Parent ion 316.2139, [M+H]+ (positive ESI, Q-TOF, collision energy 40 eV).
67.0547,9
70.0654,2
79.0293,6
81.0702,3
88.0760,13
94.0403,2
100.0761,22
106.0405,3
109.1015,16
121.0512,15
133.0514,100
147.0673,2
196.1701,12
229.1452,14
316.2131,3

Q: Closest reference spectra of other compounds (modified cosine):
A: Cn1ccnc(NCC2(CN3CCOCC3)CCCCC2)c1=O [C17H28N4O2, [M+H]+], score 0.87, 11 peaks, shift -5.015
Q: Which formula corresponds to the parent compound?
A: C17H25N5O
Q: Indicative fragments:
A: 100.0761 = methylene-morpholinium
Q: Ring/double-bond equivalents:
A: 8
Q: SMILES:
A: N#Cc1nccnc1NCC1(CN2CCOCC2)CCCCC1
Q: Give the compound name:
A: 3-[({1-[(morpholin-4-yl)methyl]cyclohexyl}methyl)amino]pyrazine-2-carbonitrile
